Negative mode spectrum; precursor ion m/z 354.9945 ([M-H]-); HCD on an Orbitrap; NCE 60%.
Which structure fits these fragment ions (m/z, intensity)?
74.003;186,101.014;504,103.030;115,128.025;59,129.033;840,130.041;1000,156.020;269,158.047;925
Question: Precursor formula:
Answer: C14H8BrN6O-
Question: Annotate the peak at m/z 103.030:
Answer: C6H3N2-
Question: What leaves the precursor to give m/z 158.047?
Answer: C7H4BrNO
Question: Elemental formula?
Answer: C14H9BrN6O
Question: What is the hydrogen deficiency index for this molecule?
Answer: 13
Question: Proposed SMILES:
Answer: N#Cc1ccc(NC(=O)Nc2ccccc2Br)c2n[nH]nc12
